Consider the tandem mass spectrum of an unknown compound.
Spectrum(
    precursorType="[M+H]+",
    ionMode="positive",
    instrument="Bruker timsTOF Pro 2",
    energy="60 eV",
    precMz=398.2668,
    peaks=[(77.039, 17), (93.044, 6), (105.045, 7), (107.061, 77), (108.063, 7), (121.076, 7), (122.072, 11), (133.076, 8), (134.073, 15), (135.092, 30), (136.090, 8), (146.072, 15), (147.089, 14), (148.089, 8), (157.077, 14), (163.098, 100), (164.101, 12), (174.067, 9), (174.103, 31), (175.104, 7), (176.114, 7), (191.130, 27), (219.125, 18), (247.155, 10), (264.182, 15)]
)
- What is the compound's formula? C21H31N7O
- Structural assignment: Cc1nc(C(=O)N(C)C)nc(N2CCC(NCc3cc(C4CCC4)[nH]n3)C2)c1C
